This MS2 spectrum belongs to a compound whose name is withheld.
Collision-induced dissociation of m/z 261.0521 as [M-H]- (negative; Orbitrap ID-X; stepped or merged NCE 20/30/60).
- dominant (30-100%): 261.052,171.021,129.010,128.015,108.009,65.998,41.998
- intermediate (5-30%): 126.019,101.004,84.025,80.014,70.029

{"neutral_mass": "262.0601", "precursor_ion": "C9H10FN2O6-", "fragments": "171.021 C6H4FN2O3-; 129.010 C4H2FN2O2-; 128.015 C5H3FNO2-; 108.009 C5H2NO2-; 41.998 CNO-", "neutral_losses": "C5H8O4 (an anhydropentose) to 129.010", "diagnostic_ions": "41.998 = cyanate", "formula": "C9H11FN2O6", "rdbe": "5", "class": "Nucleosides, nucleotides, and analogues / Pyrimidine nucleosides", "groups": "alcohol, pyrimidine, aryl fluoride", "smiles": "O=c1[nH]c(=O)n(C2OC(CO)C(O)C2O)cc1F", "name": "5-Fluorouridine"}
